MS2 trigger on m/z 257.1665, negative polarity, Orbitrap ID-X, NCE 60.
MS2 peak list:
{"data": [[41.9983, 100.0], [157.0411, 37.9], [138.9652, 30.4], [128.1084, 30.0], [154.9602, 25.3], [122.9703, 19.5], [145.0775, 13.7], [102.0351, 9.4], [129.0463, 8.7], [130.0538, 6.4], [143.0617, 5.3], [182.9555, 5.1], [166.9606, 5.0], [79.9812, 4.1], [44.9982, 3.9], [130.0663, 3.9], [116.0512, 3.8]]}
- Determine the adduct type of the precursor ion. [M-H]-
- Neutral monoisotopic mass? 258.1732
- Precursor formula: C16H21N2O-
- Peak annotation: 157.0411 C9H5N2O-; 128.1084 C7H14NO-; 41.9983 CNO-
- Determine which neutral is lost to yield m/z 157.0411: C7H16
- Do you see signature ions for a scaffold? 41.9983 = cyanate
- Empirical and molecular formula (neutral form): C16H22N2O
- How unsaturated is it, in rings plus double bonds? 7
- Identify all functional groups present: amide, benzene ring, indole
- Identify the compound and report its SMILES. Cc1[nH]c2ccccc2c1NC(=O)CCC(C)(C)C
